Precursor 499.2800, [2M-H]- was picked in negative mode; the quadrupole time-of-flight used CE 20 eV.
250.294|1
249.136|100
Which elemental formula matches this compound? C12H18N4O2
Assigned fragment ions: 249.136 C12H17N4O2-
